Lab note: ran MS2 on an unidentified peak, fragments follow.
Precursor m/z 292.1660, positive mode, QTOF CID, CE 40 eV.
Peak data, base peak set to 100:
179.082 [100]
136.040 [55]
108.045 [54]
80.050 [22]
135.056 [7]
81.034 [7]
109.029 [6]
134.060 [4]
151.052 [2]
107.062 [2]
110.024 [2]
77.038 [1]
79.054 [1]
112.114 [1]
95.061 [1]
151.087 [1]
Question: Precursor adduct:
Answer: [M+H]+
Question: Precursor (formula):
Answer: C15H22N3O3+
Question: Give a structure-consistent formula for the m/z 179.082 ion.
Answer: C9H11N2O2+
Question: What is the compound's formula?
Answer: C15H21N3O3
Question: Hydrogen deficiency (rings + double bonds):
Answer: 7
Question: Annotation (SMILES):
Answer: CC(C)CC1C(=O)NCCN1C(=O)c1ocnc1C1CC1
